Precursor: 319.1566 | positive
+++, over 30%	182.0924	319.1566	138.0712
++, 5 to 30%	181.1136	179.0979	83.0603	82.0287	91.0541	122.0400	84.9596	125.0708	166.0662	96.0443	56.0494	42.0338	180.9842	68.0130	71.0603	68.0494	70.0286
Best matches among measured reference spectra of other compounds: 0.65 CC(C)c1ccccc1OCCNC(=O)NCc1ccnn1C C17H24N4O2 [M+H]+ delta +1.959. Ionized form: [M+H]+. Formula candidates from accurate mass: C16H19FN4O2 (+0.4 ppm), C15H26O5S (-2.4 ppm), C10H25Cl2FN6 (-2.7 ppm); 18 CHNOPSFCl formulas within 5 ppm. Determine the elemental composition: C16H19FN4O2. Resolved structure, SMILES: Cn1c(N2CCN(c3ccccc3F)CC2)cc(=O)n(C)c1=O. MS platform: Orbitrap ID-X, MSn scans merged into one pseudo-MS2. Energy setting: merged NCE 20/40/45/60.
